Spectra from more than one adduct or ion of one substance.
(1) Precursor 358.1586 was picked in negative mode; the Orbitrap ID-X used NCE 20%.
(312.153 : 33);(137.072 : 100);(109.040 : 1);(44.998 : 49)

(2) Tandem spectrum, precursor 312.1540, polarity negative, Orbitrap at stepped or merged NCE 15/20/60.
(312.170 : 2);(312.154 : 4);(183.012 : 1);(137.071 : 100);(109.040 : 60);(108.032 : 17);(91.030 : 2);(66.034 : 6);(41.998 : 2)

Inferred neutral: 313.1604 from 358.1586 as [M+HCOO]-; 313.1613 from 312.1540 as [M-H]-
Formula: C15H21F2N3O2
Fragments: from the [M+HCOO]- precursor, 312.153 C15H20F2N3O2-, 137.072 C7H9N2O-
Smiles: CCOc1cccc(NC(=O)NC2(C)CCC(F)(F)CC2)n1
